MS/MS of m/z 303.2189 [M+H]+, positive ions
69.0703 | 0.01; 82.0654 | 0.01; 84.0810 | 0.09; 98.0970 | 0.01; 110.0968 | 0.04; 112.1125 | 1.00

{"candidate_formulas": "C17H26N4O (+3.2 ppm), C12H26F4N4 (+7.5 ppm), C10H23FN10 (+8.3 ppm); 9 CHNOPSFCl formulas within 10 ppm", "formula": "C17H26N4O", "fragments": "112.1125 C7H14N+; 110.0968 C7H12N+; 84.0810 C5H10N+", "diagnostic_ions": "84.0810 = tetrahydropyridinium (piperidine type)", "rdbe": "7", "smiles": "O=C(c1cnn(CCN2CCCCC2)c1)N1CC2CCC1C2", "name": "2-{1-[2-(piperidin-1-yl)ethyl]-1H-pyrazole-4-carbonyl}-2-azabicyclo[2.2.1]heptane", "instrument": "Bruker timsTOF Pro 2", "collision_energy": "60 eV", "ccs": "183.0"}
